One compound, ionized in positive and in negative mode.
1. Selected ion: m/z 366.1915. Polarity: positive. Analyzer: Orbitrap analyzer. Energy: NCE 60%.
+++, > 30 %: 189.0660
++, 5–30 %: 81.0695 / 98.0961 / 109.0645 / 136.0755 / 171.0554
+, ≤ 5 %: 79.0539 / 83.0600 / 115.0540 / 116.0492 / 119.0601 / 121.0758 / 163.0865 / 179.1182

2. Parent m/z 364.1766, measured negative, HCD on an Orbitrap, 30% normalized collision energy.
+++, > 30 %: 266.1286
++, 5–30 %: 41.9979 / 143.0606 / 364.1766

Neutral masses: 365.1842 from 366.1915 as [M+H]+, 365.1839 from 364.1766 as [M-H]-.
Formula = C20H23N5O2
Fragments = from the [M-H]- precursor, 266.1286 C16H16N3O-, 143.0606 C9H7N2-, 41.9979 CNO-
Smiles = c1ccccc1-c1cc(C(=O)NC2(c3nc(CC)no3)CCCCC2)[nH]n1
Name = N-[1-(3-ETHYL-1,2,4-OXADIAZOL-5-YL)CYCLOHEXYL]-3-PHENYL-1H-PYRAZOLE-5-CARBOXAMIDE
